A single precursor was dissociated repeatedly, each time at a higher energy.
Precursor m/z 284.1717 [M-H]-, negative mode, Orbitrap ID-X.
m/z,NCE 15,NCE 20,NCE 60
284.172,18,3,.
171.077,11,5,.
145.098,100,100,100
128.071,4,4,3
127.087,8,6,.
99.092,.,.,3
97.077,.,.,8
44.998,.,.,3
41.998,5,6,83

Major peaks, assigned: 171.077 C7H11N2O3-; 145.098 C6H13N2O2-; 41.998 CNO-. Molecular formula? C12H23N5O3. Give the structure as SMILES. CC1(CCCNC(=O)NCCCCC(N)C(=O)O)N=N1. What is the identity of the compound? DiZPK.
